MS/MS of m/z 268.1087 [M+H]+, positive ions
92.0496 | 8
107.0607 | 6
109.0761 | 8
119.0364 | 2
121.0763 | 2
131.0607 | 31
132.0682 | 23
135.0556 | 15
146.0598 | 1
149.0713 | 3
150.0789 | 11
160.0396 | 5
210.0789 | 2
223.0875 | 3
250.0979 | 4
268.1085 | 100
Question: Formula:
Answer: C15H13N3O2
Question: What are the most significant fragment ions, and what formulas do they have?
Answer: 160.0396 C9H6NO2+; 150.0789 C8H10N2O+; 135.0556 C7H7N2O+; 132.0682 C8H8N2+; 131.0607 C8H7N2+; 109.0761 C6H9N2+; 107.0607 C6H7N2+; 92.0496 C6H6N+
Question: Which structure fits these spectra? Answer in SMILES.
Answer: N#Cc1ccccc1OCC(=O)NCc1ccccn1
Question: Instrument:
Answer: Bruker timsTOF Pro 2
Question: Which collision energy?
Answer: 20 eV
Question: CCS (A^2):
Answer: 155.6
